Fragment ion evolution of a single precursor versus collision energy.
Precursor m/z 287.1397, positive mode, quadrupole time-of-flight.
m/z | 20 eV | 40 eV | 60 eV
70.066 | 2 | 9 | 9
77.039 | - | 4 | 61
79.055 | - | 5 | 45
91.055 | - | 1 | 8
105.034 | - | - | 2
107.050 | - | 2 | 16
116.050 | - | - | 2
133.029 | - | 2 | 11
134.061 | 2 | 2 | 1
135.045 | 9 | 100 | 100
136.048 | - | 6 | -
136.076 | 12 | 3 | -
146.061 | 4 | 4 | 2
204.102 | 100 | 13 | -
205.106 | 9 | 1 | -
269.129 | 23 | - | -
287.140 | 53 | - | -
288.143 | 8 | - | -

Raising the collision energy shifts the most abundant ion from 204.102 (C12H14NO2+) to 135.045 (C8H7O2+).
Question: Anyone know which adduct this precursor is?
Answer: [M+H]+
Question: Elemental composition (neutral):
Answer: C16H18N2O3
Question: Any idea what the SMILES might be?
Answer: Cc1cc(C2CCCN2Cc2ccccc2C(=O)O)no1
